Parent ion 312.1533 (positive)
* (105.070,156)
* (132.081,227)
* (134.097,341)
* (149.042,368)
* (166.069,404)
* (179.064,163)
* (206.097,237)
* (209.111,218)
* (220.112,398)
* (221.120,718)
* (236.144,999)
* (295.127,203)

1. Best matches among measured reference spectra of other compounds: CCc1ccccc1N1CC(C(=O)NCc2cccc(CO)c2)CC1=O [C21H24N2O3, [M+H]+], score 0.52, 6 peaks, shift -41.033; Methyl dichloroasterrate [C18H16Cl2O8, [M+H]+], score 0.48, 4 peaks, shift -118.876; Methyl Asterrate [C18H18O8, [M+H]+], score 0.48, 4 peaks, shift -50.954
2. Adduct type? [M+H]+
3. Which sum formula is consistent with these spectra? C18H21N3S
4. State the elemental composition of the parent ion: C18H22N3S+
5. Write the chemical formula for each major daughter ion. 236.144 C17H18N+; 221.120 C16H15N+; 220.112 C16H14N+; 206.097 C15H12N+; 166.069 C9H12NS+; 149.042 C9H9S+; 134.097 C9H12N+; 132.081 C9H10N+
6. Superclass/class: Benzene and substituted derivatives / Xylenes
7. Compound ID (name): 2-(3,4-dimethylphenyl)-5-ethyl-5-phenyl-1,2,4-triazolidine-3-thione
8. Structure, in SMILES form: CCC1(c2ccccc2)NC(=S)N(c2ccc(C)c(C)c2)N1
9. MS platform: Orbitrap ID-X, MSn scans merged into one pseudo-MS2
10. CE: merged NCE 15/20/40/60
